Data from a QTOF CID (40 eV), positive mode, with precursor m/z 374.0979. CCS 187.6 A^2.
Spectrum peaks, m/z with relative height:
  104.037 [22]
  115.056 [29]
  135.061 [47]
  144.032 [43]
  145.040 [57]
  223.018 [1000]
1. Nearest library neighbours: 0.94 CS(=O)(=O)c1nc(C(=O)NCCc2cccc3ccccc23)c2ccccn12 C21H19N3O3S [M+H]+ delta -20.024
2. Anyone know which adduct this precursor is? [M+H]+
3. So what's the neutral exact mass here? 373.0896
4. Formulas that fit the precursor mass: C18H16FN3O3S (+2.6 ppm), C11H24N3O5PS2 (+3.0 ppm), C18H11N7O3 (-4.6 ppm); 125 CHNOPSFCl formulas within 10 ppm
5. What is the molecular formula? C18H16FN3O3S
6. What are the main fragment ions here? 144.032 C8H4N2O+; 135.061 C9H8F+
7. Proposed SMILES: CS(=O)(=O)c1nc(C(=O)NC2(c3ccccc3F)CC2)c2ccccn12
